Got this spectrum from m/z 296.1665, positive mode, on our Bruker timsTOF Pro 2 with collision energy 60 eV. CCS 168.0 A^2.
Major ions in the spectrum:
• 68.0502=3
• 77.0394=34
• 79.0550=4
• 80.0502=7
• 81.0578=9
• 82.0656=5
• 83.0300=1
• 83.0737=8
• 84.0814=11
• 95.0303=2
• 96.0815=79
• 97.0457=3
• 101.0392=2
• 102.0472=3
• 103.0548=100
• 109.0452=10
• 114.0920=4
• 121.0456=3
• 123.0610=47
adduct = [M+H]+
neutral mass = 295.1584
formula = C16H22FNO3
fragments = 123.0610 C8H8F+; 96.0815 C6H10N+; 84.0814 C5H10N+
groups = amide, alcohol, benzene ring, piperidine, aryl fluoride
name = 3-(4-fluorophenyl)-1-[3-hydroxy-3-(hydroxymethyl)piperidin-1-yl]butan-1-one
smiles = O=C(CC(C)c1ccc(F)cc1)N1CCCC(O)(CO)C1
